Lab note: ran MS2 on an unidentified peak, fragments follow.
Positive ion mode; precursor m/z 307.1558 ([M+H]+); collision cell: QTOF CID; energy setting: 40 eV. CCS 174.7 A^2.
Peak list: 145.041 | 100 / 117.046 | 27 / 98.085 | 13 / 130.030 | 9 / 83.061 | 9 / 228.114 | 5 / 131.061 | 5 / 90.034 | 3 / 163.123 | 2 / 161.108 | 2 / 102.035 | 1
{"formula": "C18H18N4O", "smiles": "c1c(C(=O)Nc2ccccc2N2CCCC2)ccc2[nH]cnc12", "name": "N-[2-(pyrrolidin-1-yl)phenyl]-1H-1,3-benzodiazole-5-carboxamide"}
